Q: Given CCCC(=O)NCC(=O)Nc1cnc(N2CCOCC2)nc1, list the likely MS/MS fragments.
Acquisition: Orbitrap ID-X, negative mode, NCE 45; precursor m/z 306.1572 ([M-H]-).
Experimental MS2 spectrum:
{"peaks": [[126.056,10],[179.093,40],[192.065,12],[236.115,100],[306.156,9]]}
